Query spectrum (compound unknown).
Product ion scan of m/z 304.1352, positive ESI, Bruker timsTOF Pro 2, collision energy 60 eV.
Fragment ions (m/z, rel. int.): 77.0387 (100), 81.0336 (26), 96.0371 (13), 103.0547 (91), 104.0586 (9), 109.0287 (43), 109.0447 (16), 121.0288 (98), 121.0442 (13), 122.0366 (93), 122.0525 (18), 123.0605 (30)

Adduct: [M+H]+
Neutral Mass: 303.1271
Precursor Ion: C17H19FNO3+
Formula: C17H18FNO3
Smiles: COc1ccccc1OCC(=O)NCCc1ccc(F)cc1
